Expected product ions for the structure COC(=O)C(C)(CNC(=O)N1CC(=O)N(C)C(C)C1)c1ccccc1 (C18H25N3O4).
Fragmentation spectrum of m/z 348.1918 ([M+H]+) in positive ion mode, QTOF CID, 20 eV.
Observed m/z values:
s >30%: 288.1710 [C16H22N3O2+] 316.1666 [C17H22N3O3+]. m 5-30%: 127.0875 [C6H11N2O+] 129.1029 [C6H13N2O+] 184.1089 [C8H14N3O2+] 348.1923 [C18H26N3O4+]. w <5%: 101.1082 [C5H13N2+] 192.1027 [C11H14NO2+] 260.1768 [C15H22N3O+].
CCS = 183.3
